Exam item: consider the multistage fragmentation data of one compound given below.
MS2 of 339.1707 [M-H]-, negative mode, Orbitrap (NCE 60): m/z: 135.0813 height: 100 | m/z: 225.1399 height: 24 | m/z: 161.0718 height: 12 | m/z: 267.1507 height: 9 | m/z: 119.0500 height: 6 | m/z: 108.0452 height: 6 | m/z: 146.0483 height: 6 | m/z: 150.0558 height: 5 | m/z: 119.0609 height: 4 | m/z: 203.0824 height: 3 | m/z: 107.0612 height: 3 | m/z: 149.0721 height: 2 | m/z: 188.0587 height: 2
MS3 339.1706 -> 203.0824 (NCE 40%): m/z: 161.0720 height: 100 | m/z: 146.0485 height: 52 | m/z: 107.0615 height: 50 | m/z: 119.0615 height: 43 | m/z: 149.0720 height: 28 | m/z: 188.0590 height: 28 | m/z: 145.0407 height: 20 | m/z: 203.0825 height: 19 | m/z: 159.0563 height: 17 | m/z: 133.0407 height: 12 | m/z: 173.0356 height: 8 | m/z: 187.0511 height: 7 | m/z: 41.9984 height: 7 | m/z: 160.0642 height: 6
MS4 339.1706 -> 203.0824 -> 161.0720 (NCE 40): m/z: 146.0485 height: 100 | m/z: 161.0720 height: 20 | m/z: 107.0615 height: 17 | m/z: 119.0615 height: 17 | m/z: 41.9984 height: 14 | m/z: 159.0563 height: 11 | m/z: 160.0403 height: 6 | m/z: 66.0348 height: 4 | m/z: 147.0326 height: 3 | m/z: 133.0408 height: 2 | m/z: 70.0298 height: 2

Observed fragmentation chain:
C20H23N2O3- -(C9H12O)-> C11H11N2O2- -(C2H2O)-> C9H9N2O-
formula	C20H24N2O3
smiles	CC(=O)Nc1cccc(NC(=O)C(C)Oc2ccc(C(C)C)cc2)c1
